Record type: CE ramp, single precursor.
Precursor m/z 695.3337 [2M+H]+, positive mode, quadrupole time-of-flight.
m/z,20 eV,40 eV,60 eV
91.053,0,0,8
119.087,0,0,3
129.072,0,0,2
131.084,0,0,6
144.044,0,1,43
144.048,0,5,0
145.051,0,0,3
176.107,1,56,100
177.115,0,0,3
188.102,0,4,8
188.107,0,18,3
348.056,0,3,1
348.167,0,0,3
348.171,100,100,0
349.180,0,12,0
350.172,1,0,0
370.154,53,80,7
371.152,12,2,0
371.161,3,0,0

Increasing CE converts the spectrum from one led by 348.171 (C21H22N3O2+) to one led by 176.107 (C11H14NO+).
1. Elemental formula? C21H21N3O2
2. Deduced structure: Cc1ccc(C(=O)NCC2CC(=O)N(C)C2c2ccccc2)cc1C#N
3. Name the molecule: 3-cyano-4-methyl-N-{[(2R,3S)-1-methyl-5-oxo-2-phenylpyrrolidin-3-yl]methyl}benzamide
